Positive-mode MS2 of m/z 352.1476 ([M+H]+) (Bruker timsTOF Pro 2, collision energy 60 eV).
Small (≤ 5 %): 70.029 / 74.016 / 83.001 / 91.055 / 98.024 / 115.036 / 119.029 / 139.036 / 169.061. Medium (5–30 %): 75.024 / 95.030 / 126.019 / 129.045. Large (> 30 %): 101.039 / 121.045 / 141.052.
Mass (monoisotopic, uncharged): 351.1394
The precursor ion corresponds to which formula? C17H20F2N3O3+
What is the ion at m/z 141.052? C8H7F2+
What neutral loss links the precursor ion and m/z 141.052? C9H13N3O3
Suggest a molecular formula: C17H19F2N3O3
Substructures: amide; methoxy; tertiary amine; benzene ring; piperazine; aryl fluoride
Enter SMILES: COc1cc(C(=O)N2CCN(C(C)c3ccc(F)cc3F)CC2)on1
